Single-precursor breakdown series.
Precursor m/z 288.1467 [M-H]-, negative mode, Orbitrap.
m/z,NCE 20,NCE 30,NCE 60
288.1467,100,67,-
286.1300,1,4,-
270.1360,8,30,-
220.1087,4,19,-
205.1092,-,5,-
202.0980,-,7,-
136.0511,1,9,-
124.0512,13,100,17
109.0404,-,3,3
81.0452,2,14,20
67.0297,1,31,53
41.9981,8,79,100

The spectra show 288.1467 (C14H18N5O2-) as the strongest signal at low energy, with 41.9981 (CNO-) taking its place at high energy.
Question: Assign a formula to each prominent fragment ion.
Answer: 270.1360 C14H16N5O-; 220.1087 C11H14N3O2-; 124.0512 C5H6N3O-; 81.0452 C4H5N2-; 67.0297 C3H3N2-; 41.9981 CNO-
Question: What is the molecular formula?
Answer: C14H19N5O2
Question: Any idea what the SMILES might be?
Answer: Cc1cc(=O)[nH]c(NC2CC(Cn3cccn3)CC2O)n1
